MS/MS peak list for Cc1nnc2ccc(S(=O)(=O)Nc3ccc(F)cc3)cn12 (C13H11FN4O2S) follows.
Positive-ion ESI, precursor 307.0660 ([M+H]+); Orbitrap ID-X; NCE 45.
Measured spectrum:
> 30 %: 133.0633 [C7H7N3+] / 165.0532. 5–30 %: 111.0477 / 109.0633 / 202.0775. ≤ 5 %: 55.0416 / 307.0661 [C13H12FN4O2S+].
